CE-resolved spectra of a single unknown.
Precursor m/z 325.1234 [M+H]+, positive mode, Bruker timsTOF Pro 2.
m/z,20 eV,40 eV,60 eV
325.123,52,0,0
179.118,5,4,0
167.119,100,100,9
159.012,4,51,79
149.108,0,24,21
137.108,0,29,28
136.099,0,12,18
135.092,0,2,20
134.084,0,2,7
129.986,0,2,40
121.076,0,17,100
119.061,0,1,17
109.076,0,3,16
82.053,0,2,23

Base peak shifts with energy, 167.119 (C9H15N2O+) first, then 121.076 (C7H9N2+) at the top of the ramp.
{"fragments": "167.119 C9H15N2O+; 159.012 C6H5ClFN2+; 149.108 C9H13N2+; 137.108 C8H13N2+; 136.099 C8H12N2+; 135.092 C8H11N2+; 129.986 C5H2ClFN+; 121.076 C7H9N2+", "formula": "C15H18ClFN4O", "smiles": "n1cc(Cl)cc(F)c1NCC1CCOC1c1nccn1CC"}
